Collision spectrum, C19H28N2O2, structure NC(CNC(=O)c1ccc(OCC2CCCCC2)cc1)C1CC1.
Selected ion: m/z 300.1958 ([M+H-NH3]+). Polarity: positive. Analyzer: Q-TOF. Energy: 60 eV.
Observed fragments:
strong (>30%): 93.034 121.029
medium (5-30%): 65.039
Collision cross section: 184.6
